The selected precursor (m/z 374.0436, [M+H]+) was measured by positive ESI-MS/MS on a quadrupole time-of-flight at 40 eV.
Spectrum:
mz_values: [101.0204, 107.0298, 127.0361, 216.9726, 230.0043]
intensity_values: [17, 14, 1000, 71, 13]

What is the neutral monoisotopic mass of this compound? 373.0351. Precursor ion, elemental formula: C16H15ClF2NO3S+. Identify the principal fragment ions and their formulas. 216.9726 C8H6ClO3S+; 127.0361 C7H5F2+. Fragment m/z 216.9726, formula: C8H6ClO3S+. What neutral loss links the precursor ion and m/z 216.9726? C8H9F2N. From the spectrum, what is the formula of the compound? C16H14ClF2NO3S. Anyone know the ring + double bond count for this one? 9. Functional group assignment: amide; sulfone; benzene ring; aryl fluoride; aryl chloride. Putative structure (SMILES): CN(Cc1ccc(F)cc1F)C(=O)c1cc(S(C)(=O)=O)ccc1Cl. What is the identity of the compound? 2-chloro-N-[(2,4-difluorophenyl)methyl]-5-methanesulfonyl-N-methylbenzamide.
